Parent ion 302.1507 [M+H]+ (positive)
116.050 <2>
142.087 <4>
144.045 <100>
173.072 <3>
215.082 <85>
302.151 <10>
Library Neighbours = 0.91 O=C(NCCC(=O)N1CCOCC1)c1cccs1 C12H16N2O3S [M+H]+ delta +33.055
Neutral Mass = 301.1426
Formula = C16H19N3O3
Fragments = 215.082 C12H11N2O2+; 144.045 C9H6NO+; 142.087 C7H12NO2+
Smiles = O=C(NCCC(=O)N1CCOCC1)c1cccc2[nH]ccc12
Name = N-[3-(morpholin-4-yl)-3-oxopropyl]-1H-indole-4-carboxamide
Instrument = Bruker timsTOF Pro 2
Collision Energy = 20 eV
Ccs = 173.3
